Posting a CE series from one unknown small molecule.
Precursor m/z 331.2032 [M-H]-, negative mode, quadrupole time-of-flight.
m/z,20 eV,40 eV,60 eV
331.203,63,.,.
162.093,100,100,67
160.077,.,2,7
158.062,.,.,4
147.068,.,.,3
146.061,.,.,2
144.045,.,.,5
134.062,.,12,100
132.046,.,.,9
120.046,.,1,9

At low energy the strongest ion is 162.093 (C10H12NO-), but at high energy 134.062 (C8H8NO-) outgrows it.
{"formula": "C19H28N2O3", "smiles": "CC1CCN(C(=O)CCCCN2CCOCC2)c2c(O)cccc21"}
